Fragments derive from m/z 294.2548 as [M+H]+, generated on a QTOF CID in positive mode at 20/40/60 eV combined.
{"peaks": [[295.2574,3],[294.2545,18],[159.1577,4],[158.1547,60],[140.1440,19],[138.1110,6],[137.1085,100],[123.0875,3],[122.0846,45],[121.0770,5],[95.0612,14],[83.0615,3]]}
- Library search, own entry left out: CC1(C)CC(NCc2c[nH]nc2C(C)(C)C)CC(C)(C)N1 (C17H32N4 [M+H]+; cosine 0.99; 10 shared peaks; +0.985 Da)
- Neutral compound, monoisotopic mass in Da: 293.2467
- Formulas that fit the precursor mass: C14H32FN3O2 (-1.1 ppm), C17H31N3O (+2.8 ppm), C10H28FN9 (+8.0 ppm)
- Elemental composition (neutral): C17H31N3O
- What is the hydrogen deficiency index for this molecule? 4
- Best-matching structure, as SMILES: CC(C)(C)c1n[nH]cc1CN1CCC(C(C)(C)C)C(O)C1
